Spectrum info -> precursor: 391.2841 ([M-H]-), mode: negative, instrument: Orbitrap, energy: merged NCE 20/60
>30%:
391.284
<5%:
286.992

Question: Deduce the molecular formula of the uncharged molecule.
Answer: C24H40O4
